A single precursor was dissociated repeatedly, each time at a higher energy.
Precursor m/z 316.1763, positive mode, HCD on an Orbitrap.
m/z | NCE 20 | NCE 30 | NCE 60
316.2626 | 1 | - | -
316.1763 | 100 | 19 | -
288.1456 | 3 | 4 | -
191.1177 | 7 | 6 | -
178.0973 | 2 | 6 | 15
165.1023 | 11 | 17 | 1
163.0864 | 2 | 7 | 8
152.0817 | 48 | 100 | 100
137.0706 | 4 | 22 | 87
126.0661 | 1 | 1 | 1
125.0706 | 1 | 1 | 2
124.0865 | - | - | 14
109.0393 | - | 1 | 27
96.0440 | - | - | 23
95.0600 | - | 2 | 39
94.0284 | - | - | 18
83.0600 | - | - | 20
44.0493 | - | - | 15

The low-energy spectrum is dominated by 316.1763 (C16H22N5O2+), the high-energy spectrum by 152.0817 (C7H10N3O+).
adduct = [M+H]+
fragments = 178.0973 C9H12N3O+, 165.1023 C9H13N2O+, 152.0817 C7H10N3O+, 137.0706 C7H9N2O+, 124.0865 C6H10N3+, 109.0393 C5H5N2O+, 96.0440 C5H6NO+, 95.0600 C5H7N2+
formula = C16H21N5O2
smiles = N1(c2cccc(OCC)n2)CCN(c2nccc(OC)n2)CC1
name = 2-[4-(6-ethoxypyridin-2-yl)piperazin-1-yl]-4-methoxypyrimidine
